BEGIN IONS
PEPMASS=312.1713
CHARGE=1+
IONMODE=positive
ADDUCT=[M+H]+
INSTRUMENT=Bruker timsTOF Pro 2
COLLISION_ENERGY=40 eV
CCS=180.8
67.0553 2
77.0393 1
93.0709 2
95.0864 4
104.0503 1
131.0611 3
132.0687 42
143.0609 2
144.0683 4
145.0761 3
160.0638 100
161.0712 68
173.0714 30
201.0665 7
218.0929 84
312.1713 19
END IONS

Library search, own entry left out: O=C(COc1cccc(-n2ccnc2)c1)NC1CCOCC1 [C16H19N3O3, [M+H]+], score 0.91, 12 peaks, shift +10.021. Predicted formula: C18H21N3O2. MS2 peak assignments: 218.0929 C11H12N3O2+; 201.0665 C11H9N2O2+; 173.0714 C10H9N2O+; 161.0712 C9H9N2O+; 160.0638 C9H8N2O+; 144.0683 C9H8N2+; 132.0687 C8H8N2+; 95.0864 C7H11+. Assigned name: N-(dicyclopropylmethyl)-2-[3-(1H-imidazol-1-yl)phenoxy]acetamide. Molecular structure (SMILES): O=C(COc1cccc(-n2ccnc2)c1)NC(C1CC1)C1CC1.
